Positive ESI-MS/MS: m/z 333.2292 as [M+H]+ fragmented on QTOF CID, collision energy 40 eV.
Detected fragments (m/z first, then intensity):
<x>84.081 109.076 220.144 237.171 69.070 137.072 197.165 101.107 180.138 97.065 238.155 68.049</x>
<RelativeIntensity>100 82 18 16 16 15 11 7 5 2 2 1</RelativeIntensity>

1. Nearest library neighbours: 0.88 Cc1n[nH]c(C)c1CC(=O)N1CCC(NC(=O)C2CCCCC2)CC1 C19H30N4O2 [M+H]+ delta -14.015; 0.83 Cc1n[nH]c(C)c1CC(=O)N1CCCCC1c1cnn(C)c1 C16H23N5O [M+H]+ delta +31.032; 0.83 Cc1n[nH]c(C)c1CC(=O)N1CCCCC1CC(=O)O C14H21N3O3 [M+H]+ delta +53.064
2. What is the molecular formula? C18H28N4O2
3. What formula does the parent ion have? C18H29N4O2+
4. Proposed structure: Cc1n[nH]c(C)c1CC(=O)N1CCCC(NC(=O)C2CCCC2)C1
